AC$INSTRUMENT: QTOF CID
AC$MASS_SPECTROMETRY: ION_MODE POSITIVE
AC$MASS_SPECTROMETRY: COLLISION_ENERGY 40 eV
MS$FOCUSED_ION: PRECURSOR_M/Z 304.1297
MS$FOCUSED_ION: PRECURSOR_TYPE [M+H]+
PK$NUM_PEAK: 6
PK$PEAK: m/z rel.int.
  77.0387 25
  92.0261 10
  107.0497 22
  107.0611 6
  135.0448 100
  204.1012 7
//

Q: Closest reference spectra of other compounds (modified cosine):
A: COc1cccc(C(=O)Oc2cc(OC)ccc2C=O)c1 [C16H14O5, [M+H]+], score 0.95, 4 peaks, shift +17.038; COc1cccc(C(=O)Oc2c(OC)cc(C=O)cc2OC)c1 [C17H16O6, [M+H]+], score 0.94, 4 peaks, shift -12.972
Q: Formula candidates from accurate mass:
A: C15H17N3O4 (+1.7 ppm), C12H21ClF3NO2 (+3.7 ppm), C14H22ClNO4 (-4.3 ppm), C15H17F4NO (-7.3 ppm), C13H16F3N3O2 (+9.8 ppm); 37 CHNOPSFCl formulas within 10 ppm
Q: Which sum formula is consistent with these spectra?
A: C15H17N3O4
Q: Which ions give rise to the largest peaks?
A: 204.1012 C12H14NO2+; 135.0448 C8H7O2+; 107.0611 C6H7N2+; 107.0497 C7H7O+; 77.0387 C6H5+
Q: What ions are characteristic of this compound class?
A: 135.0448 = methylenedioxybenzyl or methoxybenzoyl; 77.0387 = phenyl
Q: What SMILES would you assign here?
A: COc1cccc(C(=O)NC2COCC2Oc2cn[nH]c2)c1
